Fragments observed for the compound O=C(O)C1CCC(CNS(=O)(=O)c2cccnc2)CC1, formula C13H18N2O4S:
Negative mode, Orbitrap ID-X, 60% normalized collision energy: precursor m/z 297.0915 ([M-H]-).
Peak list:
m/e	63.9619	64.9697	77.9650	78.9728	79.9806	93.0453	94.0293	141.9962	156.1023	157.0070	183.0113
Rel. Int.	0.109	0.069	0.039	0.036	0.085	1.000	0.036	0.221	0.029	0.795	0.094
label	O2S-	HO2S-	NO2S-	HNO2S-	H2NO2S-	-	-	C5H4NO2S-	C8H14NO2-	C5H5N2O2S-	C8H7O3S-
